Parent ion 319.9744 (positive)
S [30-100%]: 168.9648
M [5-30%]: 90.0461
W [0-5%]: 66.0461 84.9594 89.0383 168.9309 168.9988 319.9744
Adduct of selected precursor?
[M+H]+
exact_mass_neutral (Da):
318.9666
Provide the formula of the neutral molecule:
C14H10BrNOS
Assign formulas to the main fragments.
168.9648 C7H6Br+, 90.0461 C7H6+, 89.0383 C7H5+
Give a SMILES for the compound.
Brc1ccc(CSc2nc3ccccc3o2)cc1
MS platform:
Orbitrap ID-X
Energy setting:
NCE 15/20/60 merged
